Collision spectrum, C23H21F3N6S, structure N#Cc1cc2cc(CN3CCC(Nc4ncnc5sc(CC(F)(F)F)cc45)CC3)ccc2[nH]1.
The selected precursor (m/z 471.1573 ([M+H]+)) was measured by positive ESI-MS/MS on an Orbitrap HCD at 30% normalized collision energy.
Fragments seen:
mz=84.0807, abundance=3, annotation=C5H10N+
mz=155.0603, abundance=100, annotation=C10H7N2+
mz=234.0312, abundance=3, annotation=C8H7F3N3S+
mz=238.1343, abundance=3, annotation=C15H16N3+
mz=317.1046, abundance=27, annotation=C13H16F3N4S+
